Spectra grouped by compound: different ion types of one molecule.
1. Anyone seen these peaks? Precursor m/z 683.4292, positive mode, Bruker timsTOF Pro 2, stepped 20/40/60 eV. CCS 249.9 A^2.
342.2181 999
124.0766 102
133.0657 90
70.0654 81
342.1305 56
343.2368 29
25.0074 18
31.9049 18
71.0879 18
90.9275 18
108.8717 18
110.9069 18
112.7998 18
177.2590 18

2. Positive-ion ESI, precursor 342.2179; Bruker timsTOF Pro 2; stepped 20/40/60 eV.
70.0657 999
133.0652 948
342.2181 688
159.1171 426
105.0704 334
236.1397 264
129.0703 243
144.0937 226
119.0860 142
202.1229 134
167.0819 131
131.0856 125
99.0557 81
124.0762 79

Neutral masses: 341.2110 from 683.4292 as [2M+H]+, 341.2106 from 342.2179 as [M+H]+.
State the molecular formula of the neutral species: C20H27N3O2. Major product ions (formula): from the [M+H]+ precursor, 236.1397 C12H18N3O2+; 159.1171 C12H15+; 129.0703 C10H9+; 105.0704 C8H9+; 70.0657 C4H8N+. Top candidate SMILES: Cc1ccc(C)c(C2CCCN2C(=O)NCc2cc(C(C)C)no2)c1.
